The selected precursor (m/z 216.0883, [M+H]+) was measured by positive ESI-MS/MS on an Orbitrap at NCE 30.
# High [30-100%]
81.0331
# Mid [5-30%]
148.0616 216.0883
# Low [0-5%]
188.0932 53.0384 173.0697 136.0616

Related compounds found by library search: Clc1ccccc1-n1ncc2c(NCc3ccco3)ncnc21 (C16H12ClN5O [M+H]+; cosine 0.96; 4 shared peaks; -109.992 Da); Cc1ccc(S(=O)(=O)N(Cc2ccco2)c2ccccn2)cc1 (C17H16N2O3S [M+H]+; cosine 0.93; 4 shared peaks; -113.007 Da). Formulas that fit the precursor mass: C10H9N5O (+1.5 ppm), C6H14FNO6 (+2.4 ppm), C10H17NS2 (+3.6 ppm), C7H10FN5O2 (-3.9 ppm). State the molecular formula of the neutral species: C10H9N5O. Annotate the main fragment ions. 188.0932 C9H10N5+, 148.0616 C6H6N5+, 81.0331 C5H5O+. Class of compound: Imidazopyrimidines / Purines and purine derivatives. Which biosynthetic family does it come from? Alkaloids / Pseudoalkaloids / Purine alkaloids. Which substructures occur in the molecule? furan, imidazole, pyrimidine. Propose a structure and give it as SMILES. c1coc(CNc2ncnc3nc[nH]c23)c1. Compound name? kinetin.
